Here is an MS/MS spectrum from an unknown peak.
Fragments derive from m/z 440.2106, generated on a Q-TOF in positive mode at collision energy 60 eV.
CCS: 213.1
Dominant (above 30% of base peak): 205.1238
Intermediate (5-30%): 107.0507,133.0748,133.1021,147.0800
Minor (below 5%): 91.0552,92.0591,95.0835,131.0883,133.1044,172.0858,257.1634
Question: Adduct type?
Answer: [M+H]+
Question: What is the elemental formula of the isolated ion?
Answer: C22H34NO6S+
Question: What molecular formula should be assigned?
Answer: C22H33NO6S
Question: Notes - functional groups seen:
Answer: ester; amide; phenol; benzene ring
Question: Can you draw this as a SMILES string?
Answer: CCN(C(=O)C(C)OC(=O)c1cc(C(C)C)cc(C(C)C)c1O)C1CCS(=O)(=O)C1
